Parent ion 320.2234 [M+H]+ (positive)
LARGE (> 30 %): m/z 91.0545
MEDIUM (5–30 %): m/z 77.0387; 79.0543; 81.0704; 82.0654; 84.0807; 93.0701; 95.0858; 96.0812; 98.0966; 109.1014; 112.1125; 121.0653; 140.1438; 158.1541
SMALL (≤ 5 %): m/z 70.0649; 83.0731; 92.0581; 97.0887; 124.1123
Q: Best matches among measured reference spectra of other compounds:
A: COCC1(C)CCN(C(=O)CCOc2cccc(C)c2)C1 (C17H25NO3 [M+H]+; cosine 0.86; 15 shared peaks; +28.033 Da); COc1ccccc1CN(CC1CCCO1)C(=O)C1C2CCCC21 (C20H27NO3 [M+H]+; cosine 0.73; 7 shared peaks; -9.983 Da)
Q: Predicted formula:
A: C19H29NO3
Q: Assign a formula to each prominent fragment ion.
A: 140.1438 C9H18N+, 121.0653 C8H9O+, 91.0545 C7H7+, 84.0807 C5H10N+, 81.0704 C6H9+
Q: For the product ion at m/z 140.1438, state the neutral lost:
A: C10H12O3
Q: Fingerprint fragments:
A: 84.0807 = tetrahydropyridinium (piperidine type); 77.0387 = phenyl
Q: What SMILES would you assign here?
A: Cc1cccc(OCCC(=O)N2CCCC(CO)(C(C)C)C2)c1
Q: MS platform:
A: Bruker timsTOF Pro 2
Q: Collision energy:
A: 60 eV
